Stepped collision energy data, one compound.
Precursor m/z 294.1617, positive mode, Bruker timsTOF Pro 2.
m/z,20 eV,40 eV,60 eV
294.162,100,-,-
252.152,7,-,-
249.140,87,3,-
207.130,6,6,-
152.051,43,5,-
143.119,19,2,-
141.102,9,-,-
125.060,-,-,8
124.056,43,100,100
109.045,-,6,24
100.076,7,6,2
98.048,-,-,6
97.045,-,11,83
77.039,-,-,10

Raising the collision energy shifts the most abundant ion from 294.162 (C15H21FN3O2+) to 124.056 (C7H7FN+).
Q: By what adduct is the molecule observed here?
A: [M+H]+
Q: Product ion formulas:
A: 249.140 C14H18FN2O+; 152.051 C8H7FNO+; 143.119 C7H15N2O+; 124.056 C7H7FN+; 109.045 C7H6F+; 97.045 C6H6F+; 77.039 C6H5+
Q: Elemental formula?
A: C15H20FN3O2
Q: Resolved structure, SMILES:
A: CC(=O)N1CCCN(C(C(N)=O)c2ccc(F)cc2)CC1
